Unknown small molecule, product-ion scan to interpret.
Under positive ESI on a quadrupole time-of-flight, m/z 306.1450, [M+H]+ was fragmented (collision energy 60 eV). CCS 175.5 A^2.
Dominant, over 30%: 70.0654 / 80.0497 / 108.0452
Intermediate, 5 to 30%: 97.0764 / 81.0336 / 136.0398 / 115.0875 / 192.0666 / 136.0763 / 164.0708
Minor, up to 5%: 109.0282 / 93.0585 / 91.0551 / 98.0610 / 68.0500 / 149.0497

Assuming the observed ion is [M+H]+, M is 306.1450 - 1.0073 = 305.1377 Da.
Mass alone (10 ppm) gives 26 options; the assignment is C15H19N3O4, error +0.5 ppm, RDBE 8.
Fragment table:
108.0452 C6H6NO+, loss of C9H14N2O3
97.0764 C5H9N2+, loss of C10H11NO4
81.0336 C5H5O+, loss of C10H15N3O3
80.0497 C5H6N+, loss of C10H14N2O4
70.0654 C4H8N+, loss of C11H12N2O4
Interpreted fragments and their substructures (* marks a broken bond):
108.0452 *Nc1ccc(O)c(*)c1
Final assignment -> 2-hydroxy-N-(2-oxopiperidin-3-yl)-5-propanamidobenzamide, C15H19N3O4, CCC(=O)Nc1ccc(O)c(C(=O)NC2CCCNC2=O)c1
